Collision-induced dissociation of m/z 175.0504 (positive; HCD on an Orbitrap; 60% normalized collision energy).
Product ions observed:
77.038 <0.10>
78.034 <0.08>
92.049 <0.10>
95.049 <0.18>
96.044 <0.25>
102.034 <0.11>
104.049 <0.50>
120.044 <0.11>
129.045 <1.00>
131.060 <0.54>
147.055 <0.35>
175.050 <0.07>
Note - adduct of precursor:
[M+H]+
Losses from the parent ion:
CO (carbon monoxide) to 147.055; CO2 (carbon dioxide) to 131.060; CH2O2 (formic acid (or H2O + CO)) to 129.045
Neutral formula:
C9H6N2O2
Tentative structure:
O=C(O)c1cnc2cccnc2c1
